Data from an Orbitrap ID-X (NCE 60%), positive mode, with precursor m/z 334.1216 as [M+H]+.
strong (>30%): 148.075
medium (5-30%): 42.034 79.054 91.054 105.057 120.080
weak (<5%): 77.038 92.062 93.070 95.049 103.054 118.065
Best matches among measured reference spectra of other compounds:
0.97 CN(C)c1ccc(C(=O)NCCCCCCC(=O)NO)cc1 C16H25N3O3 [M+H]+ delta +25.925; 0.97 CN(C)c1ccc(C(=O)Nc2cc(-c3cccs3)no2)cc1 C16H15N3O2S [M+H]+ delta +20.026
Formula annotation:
C16H19N3O3S
Formula, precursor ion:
C16H20N3O3S+
Predicted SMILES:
CCOC(=O)c1sc(NC(=O)c2ccc(N(C)C)cc2)nc1C
